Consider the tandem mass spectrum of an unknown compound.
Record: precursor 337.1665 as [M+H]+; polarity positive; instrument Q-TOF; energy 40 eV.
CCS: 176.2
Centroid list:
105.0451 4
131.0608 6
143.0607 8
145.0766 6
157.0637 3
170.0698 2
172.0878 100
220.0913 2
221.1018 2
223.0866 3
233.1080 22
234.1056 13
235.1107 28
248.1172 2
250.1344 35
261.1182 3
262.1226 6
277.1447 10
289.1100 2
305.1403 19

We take [M+H]+, so the intact neutral weighs 337.1665 - 1.0073 = 336.1592 Da.
How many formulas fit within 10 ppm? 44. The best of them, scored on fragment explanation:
C10H22FN8O2P +1.4 ppm, 80%
C19H20N4O2 +1.8 ppm, 95%
C9H18F2N10O2 +3.0 ppm, 88%
C12H17FN10O +6.4 ppm, 96%
C14H18F2N8 -9.0 ppm, 84%
Result: C19H20N4O2 (+1.8 ppm, RDBE 12). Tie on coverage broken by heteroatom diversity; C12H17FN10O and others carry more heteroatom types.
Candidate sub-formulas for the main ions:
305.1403 C18H17N4O+, loss of methanol (CH4O)
277.1447 C17H17N4+, loss of C2H4O2
172.0878 C10H10N3+, loss of C9H11NO2
143.0607 C9H7N2+, loss of C10H14N2O2
Output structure COC(=O)c1cc(NCc2cn(C)nc2-c2cccnc2)ccc1C, formula C19H20N4O2.
